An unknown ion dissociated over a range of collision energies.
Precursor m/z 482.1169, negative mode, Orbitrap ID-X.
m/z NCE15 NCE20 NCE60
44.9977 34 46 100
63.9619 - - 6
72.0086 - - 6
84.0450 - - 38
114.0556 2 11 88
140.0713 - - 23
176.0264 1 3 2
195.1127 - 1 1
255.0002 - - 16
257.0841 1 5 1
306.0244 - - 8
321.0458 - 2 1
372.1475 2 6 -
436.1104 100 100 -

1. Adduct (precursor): [M+HCOO]-
2. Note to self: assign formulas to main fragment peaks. 436.1104 C20H23ClN3O4S-, 255.0002 C10H8ClN2O2S-, 140.0713 C7H10NO2-, 114.0556 C5H8NO2-, 84.0450 C4H6NO-
3. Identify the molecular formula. C20H24ClN3O4S
4. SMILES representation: CC1=C(c2cccc(Cl)c2)S(=O)(=O)N=C1N1CCC(NC(=O)C2CCCO2)CC1
5. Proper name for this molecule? N-{1-[5-(3-CHLOROPHENYL)-4-METHYL-1,1-DIOXIDO-3-ISOTHIAZOLYL]-4-PIPERIDINYL}TETRAHYDRO-2-FURANCARBOXAMIDE
